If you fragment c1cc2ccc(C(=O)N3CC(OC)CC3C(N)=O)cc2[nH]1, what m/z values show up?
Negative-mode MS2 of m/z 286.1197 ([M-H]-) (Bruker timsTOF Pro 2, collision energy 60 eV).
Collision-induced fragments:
114.0349[100] = C8H4N- | 141.0449[82] = C9H5N2- | 159.0564[81] = C9H7N2O-
CCS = 186.5
